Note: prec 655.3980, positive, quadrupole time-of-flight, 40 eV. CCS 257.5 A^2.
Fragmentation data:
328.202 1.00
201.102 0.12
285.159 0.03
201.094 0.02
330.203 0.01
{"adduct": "[2M+H]+", "formula": "C19H25N3O2", "smiles": "NCCCn1ccc2cc(C(=O)N3CCOCC34CCC4)ccc21"}
